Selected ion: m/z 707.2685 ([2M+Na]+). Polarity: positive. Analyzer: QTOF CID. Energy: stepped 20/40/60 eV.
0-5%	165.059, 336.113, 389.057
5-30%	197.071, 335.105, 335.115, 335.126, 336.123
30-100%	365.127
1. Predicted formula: C19H19FN2O3
2. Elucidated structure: c12ccccc1CC(C(N)=O)N(Cc1cc(F)cc3c1OCOC3)C2
